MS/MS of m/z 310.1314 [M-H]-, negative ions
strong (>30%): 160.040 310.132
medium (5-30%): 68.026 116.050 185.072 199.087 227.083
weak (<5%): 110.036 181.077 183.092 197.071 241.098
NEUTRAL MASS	311.1382
FORMULA	C16H17N5O2
FRAGMENTS	241.098 C14H13N2O2-, 227.083 C13H11N2O2-, 199.087 C12H11N2O-, 197.071 C12H9N2O-, 185.072 C11H9N2O-, 116.050 C8H6N-, 68.026 C2H2N3-
SMILES	O=C(c1cc2ccccc2[nH]1)N1CCOC(Cn2ccnn2)C1
INSTRUMENT	Bruker timsTOF Pro 2
COLLISION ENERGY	20 eV
CCS	170.5
